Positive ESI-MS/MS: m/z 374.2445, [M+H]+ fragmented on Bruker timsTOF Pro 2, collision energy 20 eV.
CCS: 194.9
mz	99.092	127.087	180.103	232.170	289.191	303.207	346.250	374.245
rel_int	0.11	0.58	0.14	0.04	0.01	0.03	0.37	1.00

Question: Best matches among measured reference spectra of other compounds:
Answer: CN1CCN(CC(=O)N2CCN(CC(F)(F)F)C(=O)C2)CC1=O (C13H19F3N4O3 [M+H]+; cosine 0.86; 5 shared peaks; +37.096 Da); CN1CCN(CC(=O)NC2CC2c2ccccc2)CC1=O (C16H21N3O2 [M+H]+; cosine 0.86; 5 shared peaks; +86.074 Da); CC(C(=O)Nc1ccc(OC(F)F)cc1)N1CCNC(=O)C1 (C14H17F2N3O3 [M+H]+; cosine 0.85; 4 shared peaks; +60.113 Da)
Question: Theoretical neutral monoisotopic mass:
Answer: 373.2365
Question: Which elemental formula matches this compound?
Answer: C21H31N3O3
Question: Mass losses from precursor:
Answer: CO (carbon monoxide) to 346.250
Question: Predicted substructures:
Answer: amide; lactam; methoxy; tertiary amine; benzene ring; piperidine; piperazine
Question: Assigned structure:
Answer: COc1ccc(CCC2CCN(C(=O)CN3CCN(C)C(=O)C3)CC2)cc1
Question: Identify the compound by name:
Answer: 4-(2-{4-[2-(4-methoxyphenyl)ethyl]piperidin-1-yl}-2-oxoethyl)-1-methylpiperazin-2-one
